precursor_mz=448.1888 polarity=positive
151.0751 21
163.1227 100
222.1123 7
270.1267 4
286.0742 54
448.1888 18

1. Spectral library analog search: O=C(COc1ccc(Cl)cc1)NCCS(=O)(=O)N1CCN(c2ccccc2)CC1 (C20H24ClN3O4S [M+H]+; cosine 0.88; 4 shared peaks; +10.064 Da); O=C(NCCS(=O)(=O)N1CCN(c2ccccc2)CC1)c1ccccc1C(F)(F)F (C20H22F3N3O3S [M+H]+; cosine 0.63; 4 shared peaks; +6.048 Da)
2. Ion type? [M+H]+
3. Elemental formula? C22H29N3O5S
4. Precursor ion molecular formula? C22H30N3O5S+
5. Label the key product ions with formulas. 286.0742 C12H16NO5S+, 270.1267 C12H20N3O2S+, 222.1123 C12H16NO3+, 163.1227 C10H15N2+, 151.0751 C9H11O2+
6. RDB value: 10
7. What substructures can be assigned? amide, methoxy, aniline nitrogen, sulfonamide, benzene ring, piperazine
8. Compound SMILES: COc1ccc(CC(=O)NCCS(=O)(=O)N2CCN(c3ccccc3)CC2)cc1OC
9. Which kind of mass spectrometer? Orbitrap ID-X
10. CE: 20% (normalized)
